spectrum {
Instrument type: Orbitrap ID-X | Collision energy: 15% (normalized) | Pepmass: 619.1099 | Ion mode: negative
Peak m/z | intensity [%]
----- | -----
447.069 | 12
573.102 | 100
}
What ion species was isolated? [M+HCOO]-. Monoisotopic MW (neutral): 574.1111. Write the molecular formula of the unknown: C30H22O12. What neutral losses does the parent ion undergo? CH2O2 (formic acid from the adduct) to 573.102. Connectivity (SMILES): Oc1ccc(C2Oc3cc(O)cc(O)c3C23C(=O)Oc2cc(O)c4c(c23)OC(c2ccc(O)c(O)c2)C(O)C4)cc1O.
